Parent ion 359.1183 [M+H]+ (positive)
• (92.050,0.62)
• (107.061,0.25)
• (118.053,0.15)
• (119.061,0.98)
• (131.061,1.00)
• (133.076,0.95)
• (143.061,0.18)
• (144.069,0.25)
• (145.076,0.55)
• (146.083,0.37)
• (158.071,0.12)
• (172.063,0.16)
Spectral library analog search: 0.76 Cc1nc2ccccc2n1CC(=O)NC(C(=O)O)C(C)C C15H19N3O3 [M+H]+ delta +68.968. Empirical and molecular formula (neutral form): C17H18N4O3S. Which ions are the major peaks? 145.076 C9H9N2+, 144.069 C9H8N2+, 143.061 C9H7N2+, 133.076 C8H9N2+, 131.061 C8H7N2+, 119.061 C7H7N2+, 107.061 C6H7N2+, 92.050 C6H6N+. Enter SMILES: C(=O)(Cn1c(CS(C)(=O)=O)nc2ccccc21)NCc1ccccn1. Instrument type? Bruker timsTOF Pro 2. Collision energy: 60 eV. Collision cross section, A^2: 177.9.
